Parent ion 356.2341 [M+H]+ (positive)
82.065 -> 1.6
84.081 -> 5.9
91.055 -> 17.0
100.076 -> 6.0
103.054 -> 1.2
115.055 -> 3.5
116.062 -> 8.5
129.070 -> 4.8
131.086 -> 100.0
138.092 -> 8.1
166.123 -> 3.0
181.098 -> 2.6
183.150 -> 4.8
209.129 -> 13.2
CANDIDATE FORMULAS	C21H29N3O2 (+2.4 ppm), C16H30ClN7 (+4.8 ppm), C18H30F5N (-8.5 ppm), C11H33N9S2 (-9.0 ppm); 31 CHNOPSFCl formulas within 10 ppm
FORMULA	C21H29N3O2
FRAGMENTS	209.129 C11H17N2O2+; 131.086 C10H11+; 91.055 C7H7+
GROUPS	lactam; urea; benzene ring; piperidine
SMILES	O=C(NCc1ccc(C2CC2)cc1)N1CCC(N2CCCCC2=O)CC1
NAME	N-[(4-cyclopropylphenyl)methyl]-2-oxo-[1,4'-bipiperidine]-1'-carboxamide
INSTRUMENT	Bruker timsTOF Pro 2
COLLISION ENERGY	40 eV
CCS	191.4
